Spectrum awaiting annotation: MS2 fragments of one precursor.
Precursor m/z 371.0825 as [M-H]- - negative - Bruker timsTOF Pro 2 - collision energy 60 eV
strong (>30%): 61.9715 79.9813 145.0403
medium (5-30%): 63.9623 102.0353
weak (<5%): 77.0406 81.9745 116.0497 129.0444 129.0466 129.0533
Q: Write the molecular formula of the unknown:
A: C17H16N4O4S
Q: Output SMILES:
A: c1cc(NC(=O)Cn2ncc(=O)c3ccccc32)ccc1CS(N)(=O)=O
